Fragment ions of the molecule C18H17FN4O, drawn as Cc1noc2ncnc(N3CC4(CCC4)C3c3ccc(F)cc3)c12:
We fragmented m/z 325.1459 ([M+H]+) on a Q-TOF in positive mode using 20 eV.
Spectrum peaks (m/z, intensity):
strong (>30%): 163.0619
medium (5-30%): 175.0927 325.1470 147.0611 109.0441 151.0620
weak (<5%): 190.0850 107.0246 136.0518 138.0670 310.1242 203.0933 133.0456 189.0774
CCS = 174.6
